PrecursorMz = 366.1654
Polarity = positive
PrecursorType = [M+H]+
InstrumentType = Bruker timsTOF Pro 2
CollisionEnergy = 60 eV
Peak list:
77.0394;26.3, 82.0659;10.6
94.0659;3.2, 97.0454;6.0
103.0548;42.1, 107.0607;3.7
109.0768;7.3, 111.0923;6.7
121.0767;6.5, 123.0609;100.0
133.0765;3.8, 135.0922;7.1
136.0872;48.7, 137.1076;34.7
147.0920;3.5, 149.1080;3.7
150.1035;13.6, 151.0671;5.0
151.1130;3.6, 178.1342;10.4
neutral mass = 365.1573
fragments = 178.1342 C10H16N3+, 137.1076 C8H13N2+, 136.0872 C7H10N3+, 135.0922 C8H11N2+, 133.0765 C8H9N2+, 123.0609 C8H8F+, 111.0923 C6H11N2+, 107.0607 C6H7N2+
formula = C18H24FN3O2S
smiles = Cc1cc(S(=O)(=O)N2CCCC2c2c(C)nn(C)c2C)cc(C)c1F
